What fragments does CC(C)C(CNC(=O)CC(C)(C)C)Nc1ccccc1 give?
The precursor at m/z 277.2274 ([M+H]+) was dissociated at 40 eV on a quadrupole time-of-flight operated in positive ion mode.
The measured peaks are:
<pre>
99.0812 [100] C6H11O+
106.0657 [50] C7H8N+
116.1078 [41] C6H14NO+
71.0858 [23] C5H11+
86.0964 [21] C5H12N+
69.0702 [10] C5H9+
184.1693 [7] C11H22NO+
94.0655 [5] C6H8N+
</pre>
CCS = 171.4
